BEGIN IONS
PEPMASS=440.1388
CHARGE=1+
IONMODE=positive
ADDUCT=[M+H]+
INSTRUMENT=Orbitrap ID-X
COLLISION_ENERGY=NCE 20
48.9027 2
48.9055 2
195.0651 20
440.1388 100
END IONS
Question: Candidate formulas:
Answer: C21H21N5O4S (+0.2 ppm), C19H15F2N9O2 (-0.3 ppm), C17H20F2N7O3P (-4.1 ppm); 112 CHNOPSFCl formulas within 5 ppm
Question: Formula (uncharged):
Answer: C21H21N5O4S
Question: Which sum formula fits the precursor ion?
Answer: C21H22N5O4S+
Question: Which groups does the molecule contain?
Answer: amide, methoxy, benzene ring
Question: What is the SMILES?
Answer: COc1cc(C(=O)Nc2ccc(-c3nn4c(C)nnc4s3)cc2C)cc(OC)c1OC
